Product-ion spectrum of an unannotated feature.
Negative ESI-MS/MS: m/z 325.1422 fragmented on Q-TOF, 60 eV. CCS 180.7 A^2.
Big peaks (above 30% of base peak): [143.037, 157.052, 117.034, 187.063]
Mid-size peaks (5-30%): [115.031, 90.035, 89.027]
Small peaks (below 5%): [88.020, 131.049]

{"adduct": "[M-H]-", "formula": "C16H18N6O2", "smiles": "Cc1n[nH]c(C)c1C1COCCN1C(=O)c1ccc2[nH]nnc2c1"}
